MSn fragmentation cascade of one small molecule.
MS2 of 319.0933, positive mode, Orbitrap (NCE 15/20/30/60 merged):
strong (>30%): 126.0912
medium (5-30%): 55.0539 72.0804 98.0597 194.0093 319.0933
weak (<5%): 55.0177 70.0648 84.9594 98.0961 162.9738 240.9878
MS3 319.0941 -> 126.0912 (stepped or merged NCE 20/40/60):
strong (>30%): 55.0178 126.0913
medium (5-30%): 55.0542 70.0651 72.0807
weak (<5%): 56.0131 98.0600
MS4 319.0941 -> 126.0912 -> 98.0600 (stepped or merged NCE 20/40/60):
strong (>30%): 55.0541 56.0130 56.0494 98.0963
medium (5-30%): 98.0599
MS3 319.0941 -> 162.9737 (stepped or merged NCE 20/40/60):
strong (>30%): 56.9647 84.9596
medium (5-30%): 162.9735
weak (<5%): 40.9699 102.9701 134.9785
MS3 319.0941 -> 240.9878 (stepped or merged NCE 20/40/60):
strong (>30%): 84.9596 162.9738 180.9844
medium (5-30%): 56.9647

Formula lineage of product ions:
C16H19N2OS2+ -(C9H7NS2)-> C7H12NO+ -(C2H4)-> C5H8NO+
C16H19N2OS2+ -(C4H14O)-> C12H5N2S2+
Question: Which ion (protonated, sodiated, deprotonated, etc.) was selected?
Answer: [M+H]+
Question: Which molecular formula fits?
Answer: C16H18N2OS2
Question: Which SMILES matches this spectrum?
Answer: O=C(CCSc1nc(-c2ccccc2)cs1)N1CCCC1
Question: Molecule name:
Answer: 3-oxo-3-(1-pyrrolidinyl)propyl 4-phenyl-1,3-thiazol-2-yl sulfide
